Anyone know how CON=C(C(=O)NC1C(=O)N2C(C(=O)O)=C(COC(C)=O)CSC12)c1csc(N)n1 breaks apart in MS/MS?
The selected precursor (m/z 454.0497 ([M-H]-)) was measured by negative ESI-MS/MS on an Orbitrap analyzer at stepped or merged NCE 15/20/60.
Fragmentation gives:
```text
57.9751;77 (CNS-)
59.0133;154 (C2H3O2-)
81.9752;84 (C3NS-)
122.9892;66 (C4HN3S-)
123.9969;118 (C4H2N3S-)
163.0078;93 (C6H3N4S-)
195.0336;148
208.0050;88
239.0233;999
316.0499;111
319.0191;104
350.0377;100
```
